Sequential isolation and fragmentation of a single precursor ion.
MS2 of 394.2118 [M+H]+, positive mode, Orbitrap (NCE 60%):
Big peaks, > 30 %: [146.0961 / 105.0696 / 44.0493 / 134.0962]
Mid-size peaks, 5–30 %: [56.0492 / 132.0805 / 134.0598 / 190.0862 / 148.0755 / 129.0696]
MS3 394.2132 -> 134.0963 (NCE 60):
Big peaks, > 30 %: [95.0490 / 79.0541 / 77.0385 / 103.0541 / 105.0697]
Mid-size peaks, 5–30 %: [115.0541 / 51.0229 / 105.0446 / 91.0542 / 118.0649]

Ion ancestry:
C23H28N3O3+ -(C14H16N2O3)-> C9H12N+
Q: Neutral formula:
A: C23H27N3O3
Q: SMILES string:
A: c1cccc(CC2C(=O)NCCCN2CCC(=O)N2CCOc3ccccc32)c1
